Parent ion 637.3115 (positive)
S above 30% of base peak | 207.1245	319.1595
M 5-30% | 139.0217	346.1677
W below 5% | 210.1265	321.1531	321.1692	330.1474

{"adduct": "[2M+H]+", "formula": "C16H22N4OS", "fragments": "319.1595 C16H23N4OS+, 207.1245 C10H15N4O+, 139.0217 C7H7OS+", "smiles": "CCc1ccc(C(=O)N2CCC(c3nncn3CC)CC2)s1", "instrument": "Bruker timsTOF Pro 2", "collision_energy": "stepped 20/40/60 eV", "ccs": "248.0"}
